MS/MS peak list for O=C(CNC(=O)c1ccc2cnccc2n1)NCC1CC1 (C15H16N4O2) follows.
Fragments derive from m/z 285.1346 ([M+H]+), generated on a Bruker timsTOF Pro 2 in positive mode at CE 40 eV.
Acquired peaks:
[
104.0498, 2
129.0450, 4
130.0528, 77
131.0608, 100
158.0479, 5
158.0717, 5
186.0664, 90
]
CCS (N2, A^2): 182.0
